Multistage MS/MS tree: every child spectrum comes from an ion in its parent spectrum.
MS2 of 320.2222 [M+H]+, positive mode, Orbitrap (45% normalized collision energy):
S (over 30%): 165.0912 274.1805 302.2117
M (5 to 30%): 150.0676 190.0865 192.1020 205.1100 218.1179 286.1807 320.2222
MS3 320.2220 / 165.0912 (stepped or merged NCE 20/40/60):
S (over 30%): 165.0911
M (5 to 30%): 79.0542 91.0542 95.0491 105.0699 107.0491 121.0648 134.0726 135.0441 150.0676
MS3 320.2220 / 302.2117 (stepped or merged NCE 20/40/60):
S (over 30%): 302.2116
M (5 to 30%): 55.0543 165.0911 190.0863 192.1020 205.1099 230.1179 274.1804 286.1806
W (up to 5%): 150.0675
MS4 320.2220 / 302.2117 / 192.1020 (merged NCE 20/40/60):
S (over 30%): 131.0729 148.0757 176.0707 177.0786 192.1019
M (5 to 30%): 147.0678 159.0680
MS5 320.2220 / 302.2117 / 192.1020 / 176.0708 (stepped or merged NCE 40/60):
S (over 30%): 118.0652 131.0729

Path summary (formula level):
C19H30NO3+, minus C9H17NO gives C10H13O2+
C19H30NO3+, minus H2O gives C19H28NO2+, minus C8H14 gives C11H14NO2+, minus CH4 gives C10H10NO2+
{"formula": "C19H29NO3", "class": "Tetrahydroisoquinolines", "smiles": "COc1cc2c(cc1OC)C1CC(O)C(CC(C)C)CN1CC2"}
